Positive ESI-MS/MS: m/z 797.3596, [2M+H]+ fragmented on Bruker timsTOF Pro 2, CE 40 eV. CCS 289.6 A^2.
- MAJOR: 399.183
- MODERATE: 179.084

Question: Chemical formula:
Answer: C21H23FN4O3
Question: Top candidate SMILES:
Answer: CC1Cc2c(C(=O)N3CCC(Oc4ccc(C#N)cc4F)CC3)n[nH]c2C(C)O1
